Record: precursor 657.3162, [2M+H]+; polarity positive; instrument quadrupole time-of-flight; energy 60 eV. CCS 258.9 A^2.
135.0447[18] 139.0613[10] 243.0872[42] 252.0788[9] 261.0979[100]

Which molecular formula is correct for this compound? C17H20N4O3
Which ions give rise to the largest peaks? 261.0979 C12H13N4O3+, 243.0872 C12H11N4O2+, 139.0613 C5H7N4O+, 135.0447 C8H7O2+
Proposed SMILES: c1(C(=O)O)ccc(CNC(=O)Nc2cnn(C(C)C3CC3)c2)cc1
